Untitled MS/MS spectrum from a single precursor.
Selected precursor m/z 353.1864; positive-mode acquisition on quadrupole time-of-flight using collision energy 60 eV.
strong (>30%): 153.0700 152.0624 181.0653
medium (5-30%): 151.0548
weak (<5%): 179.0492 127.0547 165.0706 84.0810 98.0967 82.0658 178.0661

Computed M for [M+H]+: 353.1864 - 1.0073 = 352.1791
For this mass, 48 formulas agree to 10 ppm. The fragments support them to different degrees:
C14H24N8OS -0.7 ppm, 74%
C21H24N2O3 +1.2 ppm, 100%
C19H21FN6 -5.8 ppm, 85%
C21H24F4 -6.5 ppm, 74%
Fragment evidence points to C21H24N2O3; deviation +1.2 ppm, 11 rings plus double bonds.
Fragment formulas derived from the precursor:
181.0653 C13H9O+, loss of C8H16N2O2
179.0492 C13H7O+, loss of C8H18N2O2
153.0700 C12H9+, loss of C9H16N2O3
152.0624 C12H8+, loss of C9H17N2O3
151.0548 C12H7+, loss of C9H18N2O3
Substructure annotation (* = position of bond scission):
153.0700 *c1ccccc1-c1ccccc1*
152.0624 *c1ccccc1-c1ccccc1*
151.0548 *c1ccccc1-c1ccccc1*
The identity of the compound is CN(C)CC1CCN(C(=O)c2ccccc2-c2ccccc2C(=O)O)C1, formula C21H24N2O3.
